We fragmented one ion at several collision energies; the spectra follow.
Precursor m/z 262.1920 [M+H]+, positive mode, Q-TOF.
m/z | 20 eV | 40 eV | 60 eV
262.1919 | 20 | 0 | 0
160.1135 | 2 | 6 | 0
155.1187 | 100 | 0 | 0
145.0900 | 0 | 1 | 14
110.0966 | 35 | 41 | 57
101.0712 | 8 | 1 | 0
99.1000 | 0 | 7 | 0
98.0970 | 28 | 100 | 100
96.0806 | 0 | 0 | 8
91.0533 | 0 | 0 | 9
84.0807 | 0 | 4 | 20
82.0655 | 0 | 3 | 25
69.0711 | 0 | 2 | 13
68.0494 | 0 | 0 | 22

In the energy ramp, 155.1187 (C8H15N2O+) starts as the base peak and 98.0970 (C6H12N+) ends as it.
Question: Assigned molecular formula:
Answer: C15H23N3O
Question: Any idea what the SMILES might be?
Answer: Cc1ccccc1NC1CCN(C(C)C(N)=O)CC1
